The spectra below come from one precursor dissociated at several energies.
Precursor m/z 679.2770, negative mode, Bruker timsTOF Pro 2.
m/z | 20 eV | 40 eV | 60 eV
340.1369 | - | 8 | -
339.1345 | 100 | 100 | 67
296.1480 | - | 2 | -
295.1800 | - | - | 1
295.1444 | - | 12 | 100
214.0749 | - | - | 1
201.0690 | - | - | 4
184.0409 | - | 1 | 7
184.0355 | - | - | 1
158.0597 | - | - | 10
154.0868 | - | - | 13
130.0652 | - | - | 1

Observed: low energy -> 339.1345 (C19H19N2O4-) base peak; high energy -> 295.1444 (C18H19N2O2-) base peak.
ADDUCT	[2M-H]-
FRAGMENTS	339.1345 C19H19N2O4-; 295.1444 C18H19N2O2-; 154.0868 C8H12NO2-
FORMULA	C19H20N2O4
SMILES	Cc1c(C(=O)N2CC3CCCC3(C(=O)O)C2)c(O)nc2ccccc12
